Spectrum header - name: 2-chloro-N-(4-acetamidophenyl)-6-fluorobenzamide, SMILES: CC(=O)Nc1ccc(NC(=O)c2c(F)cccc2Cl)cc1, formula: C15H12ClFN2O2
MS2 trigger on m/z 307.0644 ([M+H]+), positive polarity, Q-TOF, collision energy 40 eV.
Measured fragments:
peakList = [(107.061, 20, "C6H7N2+"), (108.984, 2, "C6H2Cl+"), (128.990, 5, "C6H3ClF+"), (156.985, 100, "C7H3ClFO+"), (247.042, 4, "C13H9ClFN2+"), (265.055, 3, "C13H11ClFN2O+")]
Collision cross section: 171.1
